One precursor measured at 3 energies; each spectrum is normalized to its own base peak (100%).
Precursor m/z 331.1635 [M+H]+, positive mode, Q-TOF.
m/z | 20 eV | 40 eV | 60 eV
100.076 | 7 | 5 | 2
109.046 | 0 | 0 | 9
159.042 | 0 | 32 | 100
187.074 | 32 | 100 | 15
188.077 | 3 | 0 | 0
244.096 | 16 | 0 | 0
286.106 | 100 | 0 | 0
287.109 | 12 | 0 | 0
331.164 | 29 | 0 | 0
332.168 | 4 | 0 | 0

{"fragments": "286.106 C14H15F3NO2+; 244.096 C12H13F3NO+; 187.074 C10H10F3+", "formula": "C16H21F3N2O2", "smiles": "CN(C)C(=O)CCNC(=O)C(C)(C)c1cccc(C(F)(F)F)c1", "name": "N-[2-(dimethylcarbamoyl)ethyl]-2-methyl-2-[3-(trifluoromethyl)phenyl]propanamide"}
